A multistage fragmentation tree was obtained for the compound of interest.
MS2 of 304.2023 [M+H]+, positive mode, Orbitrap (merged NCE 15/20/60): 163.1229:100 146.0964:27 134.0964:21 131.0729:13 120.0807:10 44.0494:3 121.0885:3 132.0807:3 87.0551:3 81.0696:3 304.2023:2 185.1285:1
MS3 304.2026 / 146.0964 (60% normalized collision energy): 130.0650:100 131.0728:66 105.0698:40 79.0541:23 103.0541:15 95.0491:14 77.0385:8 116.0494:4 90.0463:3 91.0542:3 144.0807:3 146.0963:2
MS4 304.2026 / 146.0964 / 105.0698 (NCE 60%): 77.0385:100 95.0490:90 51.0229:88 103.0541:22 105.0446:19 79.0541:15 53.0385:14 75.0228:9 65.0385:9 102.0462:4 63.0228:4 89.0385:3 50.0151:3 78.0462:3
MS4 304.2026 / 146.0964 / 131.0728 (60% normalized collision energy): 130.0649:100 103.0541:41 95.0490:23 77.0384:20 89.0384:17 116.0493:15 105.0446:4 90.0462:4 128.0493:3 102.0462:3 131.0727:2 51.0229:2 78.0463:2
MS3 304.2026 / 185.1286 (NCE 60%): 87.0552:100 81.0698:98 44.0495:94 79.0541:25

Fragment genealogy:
C17H26N3O2+, minus C7H14N2O2 gives C10H12N+, minus C2H3N gives C8H9+
C17H26N3O2+, minus C7H14N2O2 gives C10H12N+, minus CH3 gives C9H9N+
C17H26N3O2+, minus C8H9N gives C9H17N2O2+
Molecular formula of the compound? C17H25N3O2
What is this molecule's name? 1-methyl-N-[(1r,4r)-4-hydroxycyclohexyl]-2,3,4,5-tetrahydro-1H-1,4-benzodiazepine-4-carboxamide
Identify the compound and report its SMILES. CN1CCN(C(=O)NC2CCC(O)CC2)Cc2ccccc21
